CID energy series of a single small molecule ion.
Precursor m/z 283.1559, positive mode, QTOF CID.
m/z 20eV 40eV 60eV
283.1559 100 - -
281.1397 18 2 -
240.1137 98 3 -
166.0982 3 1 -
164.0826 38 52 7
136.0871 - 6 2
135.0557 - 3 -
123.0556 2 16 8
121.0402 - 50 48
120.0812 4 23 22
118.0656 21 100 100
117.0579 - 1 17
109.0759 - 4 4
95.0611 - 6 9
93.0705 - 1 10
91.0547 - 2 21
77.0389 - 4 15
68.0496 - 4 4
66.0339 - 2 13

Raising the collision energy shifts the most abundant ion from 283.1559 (C16H19N4O+) to 118.0656 (C8H8N+).
Fragmented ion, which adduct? [M+H]+. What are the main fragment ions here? 240.1137 C14H14N3O+; 164.0826 C8H10N3O+; 123.0556 C6H7N2O+; 121.0402 C6H5N2O+; 120.0812 C8H10N+; 118.0656 C8H8N+; 117.0579 C8H7N+; 93.0705 C7H9+. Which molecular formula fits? C16H18N4O. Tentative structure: CN1CCc2[nH]nc(C(=O)N3Cc4ccccc4C3)c2C1. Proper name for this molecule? 2-{5-methyl-1H,4H,5H,6H,7H-pyrazolo[4,3-c]pyridine-3-carbonyl}-2,3-dihydro-1H-isoindole.
